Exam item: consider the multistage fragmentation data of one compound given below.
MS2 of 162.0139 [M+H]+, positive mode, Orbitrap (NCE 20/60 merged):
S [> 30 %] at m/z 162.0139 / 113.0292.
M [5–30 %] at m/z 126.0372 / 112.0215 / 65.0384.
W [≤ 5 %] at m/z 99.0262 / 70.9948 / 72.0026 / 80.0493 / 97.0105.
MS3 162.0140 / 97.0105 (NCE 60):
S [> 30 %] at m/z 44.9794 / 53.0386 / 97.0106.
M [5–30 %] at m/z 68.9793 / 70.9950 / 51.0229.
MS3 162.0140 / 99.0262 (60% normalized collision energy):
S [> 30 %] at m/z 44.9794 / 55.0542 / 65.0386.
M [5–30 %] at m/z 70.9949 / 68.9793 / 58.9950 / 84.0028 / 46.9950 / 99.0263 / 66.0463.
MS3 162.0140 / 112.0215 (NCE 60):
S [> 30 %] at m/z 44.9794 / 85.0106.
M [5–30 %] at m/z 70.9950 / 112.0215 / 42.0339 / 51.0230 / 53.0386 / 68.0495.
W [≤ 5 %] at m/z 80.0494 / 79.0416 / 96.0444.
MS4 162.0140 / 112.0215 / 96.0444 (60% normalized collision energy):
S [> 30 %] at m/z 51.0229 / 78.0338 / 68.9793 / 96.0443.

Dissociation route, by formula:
C6H9ClNS+, minus CH4ClN gives C5H5S+
C6H9ClNS+, minus CH3Cl gives C5H6NS+
Q: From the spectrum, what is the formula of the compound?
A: C6H8ClNS
Q: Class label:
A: Thiazoles
Q: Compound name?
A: Clomethiazole
Q: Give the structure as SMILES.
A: Cc1ncsc1CCCl
